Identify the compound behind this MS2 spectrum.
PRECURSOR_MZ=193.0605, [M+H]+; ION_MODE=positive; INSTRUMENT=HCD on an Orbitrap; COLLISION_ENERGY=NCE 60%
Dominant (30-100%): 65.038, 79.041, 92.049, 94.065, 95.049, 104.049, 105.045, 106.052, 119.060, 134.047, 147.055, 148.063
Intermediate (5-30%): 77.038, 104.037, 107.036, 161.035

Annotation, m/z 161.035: C8H5N2O2+
Losses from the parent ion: CH2O2 (formic acid (or H2O + CO)) to 147.055
What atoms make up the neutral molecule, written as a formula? C9H8N2O3
Substructures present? carboxylic acid, phenol, benzene ring, pyrazole
Which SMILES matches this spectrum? c1c(C(=O)O)cc2cnn(C)c2c1O
